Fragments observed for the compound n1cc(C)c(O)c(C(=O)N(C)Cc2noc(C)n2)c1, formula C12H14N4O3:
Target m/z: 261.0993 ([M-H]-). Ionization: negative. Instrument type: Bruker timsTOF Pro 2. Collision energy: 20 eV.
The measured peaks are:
mz = [83.026, 126.067, 151.051, 165.067, 190.062, 192.077, 205.073, 219.089, 261.100]
i = [100, 6, 3, 5, 2, 4, 9, 19, 15]
CCS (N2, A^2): 162.8
